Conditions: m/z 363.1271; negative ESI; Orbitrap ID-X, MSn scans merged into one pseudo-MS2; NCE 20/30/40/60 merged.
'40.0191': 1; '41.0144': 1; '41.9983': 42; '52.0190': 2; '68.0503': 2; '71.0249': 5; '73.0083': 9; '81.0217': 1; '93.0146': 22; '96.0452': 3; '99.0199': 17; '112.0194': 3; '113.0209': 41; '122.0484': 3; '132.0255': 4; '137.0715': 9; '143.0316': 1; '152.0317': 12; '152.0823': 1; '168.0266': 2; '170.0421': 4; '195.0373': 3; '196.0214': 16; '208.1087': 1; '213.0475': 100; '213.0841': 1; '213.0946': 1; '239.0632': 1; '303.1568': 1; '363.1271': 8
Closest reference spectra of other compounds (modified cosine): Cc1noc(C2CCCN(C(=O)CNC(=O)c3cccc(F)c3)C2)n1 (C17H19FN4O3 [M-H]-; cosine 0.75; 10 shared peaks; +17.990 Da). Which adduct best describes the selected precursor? [M-H]-. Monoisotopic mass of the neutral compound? 364.1347. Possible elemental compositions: C22H21ClN2O (+0.4 ppm), C17H26F2O2S2 (+0.4 ppm), C17H18F2N4O3 (-0.9 ppm), C14H27F3O3S2 (-2.7 ppm), C12H21F5N4OS (-3.4 ppm); 52 CHNOPSFCl formulas within 5 ppm. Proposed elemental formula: C17H18F2N4O3. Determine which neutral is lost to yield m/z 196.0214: C8H13N3O. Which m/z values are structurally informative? 41.9983 = cyanate. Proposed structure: Fc1ccc(C(=O)NCC(=O)N2CCCC(c3nc(C)no3)C2)cc1F.
